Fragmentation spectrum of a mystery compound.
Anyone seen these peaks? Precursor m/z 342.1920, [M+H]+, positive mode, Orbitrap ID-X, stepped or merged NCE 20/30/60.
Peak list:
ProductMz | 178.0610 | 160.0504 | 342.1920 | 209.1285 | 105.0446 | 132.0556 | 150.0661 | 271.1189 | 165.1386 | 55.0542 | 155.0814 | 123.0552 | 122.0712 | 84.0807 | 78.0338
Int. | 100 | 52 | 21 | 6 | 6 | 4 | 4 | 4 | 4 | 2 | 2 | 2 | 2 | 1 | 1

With [M+H]+ as the ion type, we get M = 342.1920 - 1.0073 = 341.1847.
Exam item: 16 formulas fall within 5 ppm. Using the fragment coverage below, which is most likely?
C13H24ClN9 +1.2 ppm, 11%
C18H23N5O2 -1.3 ppm, 100%
C9H25FN9O2P -1.6 ppm, 10%
C10H25ClFN9O -2.2 ppm, 7%
C15H24FN5O3 -4.7 ppm, 71%
Scoring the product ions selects C18H23N5O2 (mass error -1.3 ppm, RDBE 10).
Proposed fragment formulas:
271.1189 C14H15N4O2+, loss of C4H9N
209.1285 C11H17N2O2+, loss of C7H7N3
165.1386 C10H17N2+, loss of C8H7N3O2
160.0504 C8H6N3O+, loss of C10H18N2O
132.0556 C7H6N3+, loss of C11H18N2O2
105.0446 C6H5N2+, loss of C12H19N3O2
Candidate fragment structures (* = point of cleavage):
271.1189 *C(=O)C1CCCN(C(=O)c2cnn3ccc(C)nc23)C1
209.1285 *C(=O)N1CCCC(C(=O)NCC2CC2)C1
160.0504 *C(=O)c1cnn2ccc(C)nc12
132.0556 *c1cnn2ccc(C)nc12
Identified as Cc1ccn2ncc(C(=O)N3CCCC(C(=O)NCC4CC4)C3)c2n1 (molecular formula C18H23N5O2).
